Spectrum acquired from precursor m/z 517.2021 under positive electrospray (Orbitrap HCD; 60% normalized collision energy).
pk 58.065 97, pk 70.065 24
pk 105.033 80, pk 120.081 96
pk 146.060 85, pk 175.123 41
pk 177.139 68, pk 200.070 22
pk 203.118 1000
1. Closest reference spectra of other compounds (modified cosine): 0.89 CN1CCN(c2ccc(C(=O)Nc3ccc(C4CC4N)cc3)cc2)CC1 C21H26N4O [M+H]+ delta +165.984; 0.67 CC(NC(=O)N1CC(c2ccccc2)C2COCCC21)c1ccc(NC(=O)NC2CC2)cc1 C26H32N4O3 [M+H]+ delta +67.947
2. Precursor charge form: [M+H]+
3. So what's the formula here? C27H28N6O3S
4. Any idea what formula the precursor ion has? C27H29N6O3S+
5. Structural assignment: CN1CCN(c2ccc(C(=O)Nc3cc(-c4cccc(NS(=O)(=O)c5ccccc5)c4)[nH]n3)cc2)CC1
6. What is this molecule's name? bpr1j-097
